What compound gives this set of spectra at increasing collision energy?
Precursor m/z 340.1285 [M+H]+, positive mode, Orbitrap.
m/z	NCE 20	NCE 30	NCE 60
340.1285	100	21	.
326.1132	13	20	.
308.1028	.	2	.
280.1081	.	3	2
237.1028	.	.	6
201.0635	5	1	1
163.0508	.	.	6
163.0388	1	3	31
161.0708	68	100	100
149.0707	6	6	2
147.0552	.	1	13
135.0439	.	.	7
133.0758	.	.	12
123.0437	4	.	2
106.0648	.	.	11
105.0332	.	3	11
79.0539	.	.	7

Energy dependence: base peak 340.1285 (C18H18N3O4+) at low CE -> 161.0708 (C9H9N2O+) at high CE.
{"fragments": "326.1132 C17H16N3O4+, 163.0388 C9H7O3+, 161.0708 C9H9N2O+, 147.0552 C8H7N2O+, 133.0758 C8H9N2+, 106.0648 C7H8N+, 105.0332 C7H5O+", "formula": "C18H17N3O4", "smiles": "COC(=O)c1ccc(C(=O)NCc2ccc(-c3ccnn3C)o2)cc1"}
